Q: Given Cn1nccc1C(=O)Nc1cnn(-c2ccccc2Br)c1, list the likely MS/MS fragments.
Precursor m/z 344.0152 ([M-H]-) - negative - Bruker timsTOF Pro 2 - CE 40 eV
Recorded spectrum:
78.9187,0.47;81.0455,0.03;128.0391,0.03;139.0304,0.04;147.0708,0.02;162.0556,0.06;179.9449,0.07;206.9558,0.07;208.0755,0.07;218.9549,0.09;234.9514,1.00
Collision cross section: 174.3
